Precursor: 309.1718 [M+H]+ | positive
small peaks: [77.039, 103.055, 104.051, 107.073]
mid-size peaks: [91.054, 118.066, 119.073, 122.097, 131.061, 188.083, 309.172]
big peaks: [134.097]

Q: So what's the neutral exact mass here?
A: 308.1637
Q: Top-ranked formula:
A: C18H20N4O
Q: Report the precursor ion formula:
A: C18H21N4O+
Q: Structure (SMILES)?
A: CN(C)c1ccccc1CNC(=O)Cn1ncc2ccccc21
Q: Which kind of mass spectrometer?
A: Bruker timsTOF Pro 2
Q: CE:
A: 20/40/60 eV combined
Q: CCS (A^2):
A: 174.6
